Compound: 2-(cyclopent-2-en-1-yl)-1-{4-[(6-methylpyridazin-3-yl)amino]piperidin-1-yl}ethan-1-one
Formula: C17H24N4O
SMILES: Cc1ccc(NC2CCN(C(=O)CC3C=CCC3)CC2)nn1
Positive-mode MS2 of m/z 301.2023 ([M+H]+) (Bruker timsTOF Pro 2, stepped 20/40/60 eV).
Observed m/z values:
productMz = [301.2029, 110.0713, 193.1451, 84.0804, 67.0538, 176.1187, 82.0648, 122.0714, 148.0872]
abundance = [1000, 354, 270, 239, 98, 72, 44, 28, 23]
Collision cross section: 173.7
